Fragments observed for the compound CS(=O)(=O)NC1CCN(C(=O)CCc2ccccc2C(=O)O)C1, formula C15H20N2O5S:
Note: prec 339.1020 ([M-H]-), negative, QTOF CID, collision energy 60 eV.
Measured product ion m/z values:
63.964 [46] <O2S->
77.041 [2] <C6H5->
77.965 [2] <NO2S->
78.974 [41] <HNO2S->
78.986 [30] <CH3O2S->
93.998 [100] <CH4NO2S->
103.056 [30] <C8H7->
129.013 [8] <C4H5N2OS->
131.051 [6] <C9H7O->
148.031 [27] <C4H8N2O2S->
161.039 [9] <C5H9N2O2S->
163.055 [73] <C5H11N2O2S->
